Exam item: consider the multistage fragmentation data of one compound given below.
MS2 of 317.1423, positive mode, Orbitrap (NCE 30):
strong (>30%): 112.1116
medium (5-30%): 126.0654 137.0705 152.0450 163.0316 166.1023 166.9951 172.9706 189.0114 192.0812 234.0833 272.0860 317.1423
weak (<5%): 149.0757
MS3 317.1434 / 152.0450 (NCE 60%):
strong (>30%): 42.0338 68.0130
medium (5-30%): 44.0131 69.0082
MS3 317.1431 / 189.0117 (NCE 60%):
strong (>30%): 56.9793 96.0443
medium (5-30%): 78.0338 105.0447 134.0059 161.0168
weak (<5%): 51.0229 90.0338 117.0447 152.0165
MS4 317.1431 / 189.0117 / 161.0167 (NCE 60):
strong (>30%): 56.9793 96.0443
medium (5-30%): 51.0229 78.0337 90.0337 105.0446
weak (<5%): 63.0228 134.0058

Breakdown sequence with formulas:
C16H21N4OS+, minus C7H16N2 gives C9H5N2OS+, minus CO gives C8H5N2S+
Selected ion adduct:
[M+H]+
Neutral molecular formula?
C16H20N4OS
Top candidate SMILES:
CCN1CCC(NC(=O)c2cnc(-c3ccccn3)s2)CC1
